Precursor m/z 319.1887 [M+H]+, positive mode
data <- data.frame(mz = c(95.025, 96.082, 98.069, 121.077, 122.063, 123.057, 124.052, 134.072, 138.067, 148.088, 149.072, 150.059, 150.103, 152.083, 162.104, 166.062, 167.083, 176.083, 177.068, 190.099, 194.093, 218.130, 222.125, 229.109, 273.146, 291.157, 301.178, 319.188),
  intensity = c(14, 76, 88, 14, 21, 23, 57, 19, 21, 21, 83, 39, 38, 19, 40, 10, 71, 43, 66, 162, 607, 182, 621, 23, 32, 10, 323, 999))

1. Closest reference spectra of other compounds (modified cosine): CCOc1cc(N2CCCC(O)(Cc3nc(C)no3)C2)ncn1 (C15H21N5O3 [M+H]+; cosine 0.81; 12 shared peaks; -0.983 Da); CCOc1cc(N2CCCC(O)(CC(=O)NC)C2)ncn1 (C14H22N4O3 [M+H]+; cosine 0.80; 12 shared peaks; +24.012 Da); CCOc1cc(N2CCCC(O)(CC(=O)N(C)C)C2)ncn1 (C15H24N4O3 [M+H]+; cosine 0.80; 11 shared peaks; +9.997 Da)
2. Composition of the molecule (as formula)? C15H22N6O2
3. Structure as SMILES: CCOc1cc(N2CCCC(O)(Cc3nncn3C)C2)ncn1
4. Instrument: Bruker timsTOF Pro 2
5. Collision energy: 20/40/60 eV combined
